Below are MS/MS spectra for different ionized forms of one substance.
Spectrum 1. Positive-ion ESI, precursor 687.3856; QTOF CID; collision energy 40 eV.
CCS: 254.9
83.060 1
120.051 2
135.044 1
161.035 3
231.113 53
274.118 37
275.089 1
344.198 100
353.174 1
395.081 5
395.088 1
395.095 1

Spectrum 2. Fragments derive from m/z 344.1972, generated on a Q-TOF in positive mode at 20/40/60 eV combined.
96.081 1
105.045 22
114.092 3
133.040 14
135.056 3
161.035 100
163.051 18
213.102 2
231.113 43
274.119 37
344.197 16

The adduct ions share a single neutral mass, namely 343.1892 from 687.3856 as [2M+H]+, 343.1899 from 344.1972 as [M+H]+.
Formula: C19H25N3O3
Fragments: from the [2M+H]+ precursor, 344.198 C19H26N3O3+, 274.118 C14H16N3O3+, 231.113 C13H15N2O2+
Smiles: O1CC2(CCN(C(=O)c3cccc4[nH]c(=O)n(CC(C)(C)C)c34)C2)C1
